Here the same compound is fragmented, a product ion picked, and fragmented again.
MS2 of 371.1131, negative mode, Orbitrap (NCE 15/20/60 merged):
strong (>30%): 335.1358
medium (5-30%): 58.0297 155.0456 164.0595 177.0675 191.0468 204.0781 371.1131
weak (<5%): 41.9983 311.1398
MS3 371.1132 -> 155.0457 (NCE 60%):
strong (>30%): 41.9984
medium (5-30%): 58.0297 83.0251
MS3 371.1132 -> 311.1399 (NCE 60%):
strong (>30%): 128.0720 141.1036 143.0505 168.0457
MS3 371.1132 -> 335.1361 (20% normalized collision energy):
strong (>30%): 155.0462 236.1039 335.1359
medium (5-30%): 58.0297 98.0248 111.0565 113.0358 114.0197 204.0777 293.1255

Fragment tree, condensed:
C15H20ClN4O5- -(C9H13ClN2O2)-> C6H7N2O3-
C15H20ClN4O5- -(ClH)-> C15H19N4O5-
Adduct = [M+Cl]-
Formula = C15H20N4O5
Smiles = CNC(=O)c1ccc(OC)c(NC(=O)CNC(=O)CNC(C)=O)c1
